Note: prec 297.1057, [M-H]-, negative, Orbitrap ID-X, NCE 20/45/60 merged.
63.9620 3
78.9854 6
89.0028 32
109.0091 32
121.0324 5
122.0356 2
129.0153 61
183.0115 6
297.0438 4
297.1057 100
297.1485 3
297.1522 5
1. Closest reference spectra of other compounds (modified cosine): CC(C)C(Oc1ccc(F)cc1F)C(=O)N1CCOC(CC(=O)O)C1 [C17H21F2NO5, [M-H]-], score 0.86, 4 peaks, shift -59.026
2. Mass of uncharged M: 298.1129
3. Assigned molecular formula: C14H16F2N2O3
4. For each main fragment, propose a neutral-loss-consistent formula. 129.0153 C6H3F2O-; 109.0091 C6H2FO-; 89.0028 C6HO-
5. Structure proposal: CC(CN1CCCC1=O)NC(=O)c1c(F)ccc(O)c1F
